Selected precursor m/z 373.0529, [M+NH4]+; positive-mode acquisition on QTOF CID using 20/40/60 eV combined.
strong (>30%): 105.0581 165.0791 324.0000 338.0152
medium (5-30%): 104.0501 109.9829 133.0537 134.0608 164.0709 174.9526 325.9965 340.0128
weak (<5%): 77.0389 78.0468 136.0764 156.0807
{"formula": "C14H13NO6S2", "fragments": "338.0152 C14H12NO5S2+, 324.0000 C13H10NO5S2+, 134.0608 C8H8NO+, 105.0581 C7H7N+, 104.0501 C7H6N+", "diagnostic_ions": "77.0389 = phenyl", "smiles": "O=C(OC)c1ccc(C)c(NS(=O)(=O)c2cc(C(=O)O)cs2)c1"}
